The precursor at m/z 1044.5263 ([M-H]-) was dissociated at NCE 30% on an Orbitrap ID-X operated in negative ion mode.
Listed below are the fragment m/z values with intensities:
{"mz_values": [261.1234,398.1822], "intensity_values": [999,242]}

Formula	C50H71N13O12
Fragments	261.1234 C14H17N2O3-
Smiles	CCC(C)C(NC(=O)C(Cc1ccc(O)cc1)NC(=O)C(NC(=O)C(CCCN=C(N)N)NC(=O)C(N)CC(=O)O)C(C)C)C(=O)NC(Cc1cnc[nH]1)C(=O)N1CCCC1C(=O)NC(Cc1ccccc1)C(=O)O
Name	Angiotensin ii
